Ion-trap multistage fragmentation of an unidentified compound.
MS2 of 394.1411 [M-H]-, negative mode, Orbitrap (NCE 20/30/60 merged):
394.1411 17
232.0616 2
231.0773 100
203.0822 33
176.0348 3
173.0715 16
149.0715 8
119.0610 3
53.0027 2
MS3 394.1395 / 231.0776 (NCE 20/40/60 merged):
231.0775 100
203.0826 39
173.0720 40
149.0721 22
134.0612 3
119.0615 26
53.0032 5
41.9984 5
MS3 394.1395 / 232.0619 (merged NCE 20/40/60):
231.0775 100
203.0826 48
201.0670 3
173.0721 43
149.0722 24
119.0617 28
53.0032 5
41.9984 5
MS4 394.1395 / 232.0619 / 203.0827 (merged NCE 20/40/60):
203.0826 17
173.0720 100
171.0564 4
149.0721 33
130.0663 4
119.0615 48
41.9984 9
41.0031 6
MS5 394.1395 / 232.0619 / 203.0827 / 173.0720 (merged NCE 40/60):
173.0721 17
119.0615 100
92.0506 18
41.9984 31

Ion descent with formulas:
C21H20N3O5-, minus C9H9NO2 gives C12H11N2O3-
C21H20N3O5-, minus C9H10N2O gives C12H10NO4-
{"formula": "C21H21N3O5", "smiles": "O=C(Nc1cnc2c(c1)COCC2)C1CC(=O)N(c2ccc3c(c2)OCCO3)C1"}
